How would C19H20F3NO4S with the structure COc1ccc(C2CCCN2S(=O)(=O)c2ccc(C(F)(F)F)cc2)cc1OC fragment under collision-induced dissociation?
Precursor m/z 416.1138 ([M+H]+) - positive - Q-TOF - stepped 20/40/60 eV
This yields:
117.0702 ... 0.03
121.0654 ... 0.04
144.0577 ... 0.03
145.0267 ... 0.11
145.0655 ... 0.09
159.0810 ... 0.06
160.0889 ... 0.28
161.0760 ... 0.09
173.0328 ... 0.03
176.0858 ... 0.07
191.1078 ... 1.00
208.9886 ... 0.03
278.0467 ... 0.21
416.1155 ... 0.02
Ion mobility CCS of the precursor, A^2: 199.0
